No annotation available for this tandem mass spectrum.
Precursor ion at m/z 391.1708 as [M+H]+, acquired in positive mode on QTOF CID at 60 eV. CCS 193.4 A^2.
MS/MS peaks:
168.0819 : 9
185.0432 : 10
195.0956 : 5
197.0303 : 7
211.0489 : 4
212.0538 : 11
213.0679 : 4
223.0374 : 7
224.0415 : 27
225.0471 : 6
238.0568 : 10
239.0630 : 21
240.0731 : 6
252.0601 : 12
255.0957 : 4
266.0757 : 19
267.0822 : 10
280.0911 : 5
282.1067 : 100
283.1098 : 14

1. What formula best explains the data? C21H22N6S
2. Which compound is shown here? N-[2-(3-cyclopropyl-4H-1,2,4-triazol-4-yl)ethyl]-5-(3,4-dimethylphenyl)thieno[2,3-d]pyrimidin-4-amine
3. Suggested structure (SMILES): Cc1ccc(-c2csc3ncnc(NCCn4cnnc4C4CC4)c23)cc1C
